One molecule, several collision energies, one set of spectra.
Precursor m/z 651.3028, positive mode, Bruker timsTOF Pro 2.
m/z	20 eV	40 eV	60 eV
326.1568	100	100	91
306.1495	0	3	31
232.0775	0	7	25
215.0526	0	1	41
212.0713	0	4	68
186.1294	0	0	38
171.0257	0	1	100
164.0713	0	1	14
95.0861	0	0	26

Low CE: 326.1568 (C17H22F2NO3+) most intense. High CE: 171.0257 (C8H5F2O2+) most intense.
Adduct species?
[2M+H]+
Neutral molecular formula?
C17H21F2NO3
Structure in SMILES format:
O=C(c1ccccc1OC(F)F)N1CCOC2(CCCCC2)C1
